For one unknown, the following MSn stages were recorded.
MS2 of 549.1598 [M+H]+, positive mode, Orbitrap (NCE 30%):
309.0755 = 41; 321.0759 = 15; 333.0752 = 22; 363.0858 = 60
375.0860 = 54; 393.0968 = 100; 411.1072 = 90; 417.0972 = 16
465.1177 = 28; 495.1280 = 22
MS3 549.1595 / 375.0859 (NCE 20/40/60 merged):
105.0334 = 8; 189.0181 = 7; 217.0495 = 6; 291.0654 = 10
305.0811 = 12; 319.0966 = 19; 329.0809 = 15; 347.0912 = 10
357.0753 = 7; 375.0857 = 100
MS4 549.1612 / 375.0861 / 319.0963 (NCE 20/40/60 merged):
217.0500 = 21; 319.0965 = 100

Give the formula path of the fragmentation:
C26H29O13+, minus C4H14O7 gives C22H15O6+, minus C2O2 gives C20H15O4+
- From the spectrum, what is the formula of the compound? C26H28O13
- Biosynthetic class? Shikimates and Phenylpropanoids / Flavonoids / Flavones
- Which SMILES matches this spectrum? O=c1cc(-c2ccccc2)oc2c(C3OC(CO)C(O)C(O)C3O)c(O)c(C3OCC(O)C(O)C3O)c(O)c12
- Compound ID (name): Chrysin 6-C-arabinoside 8-C-glucoside
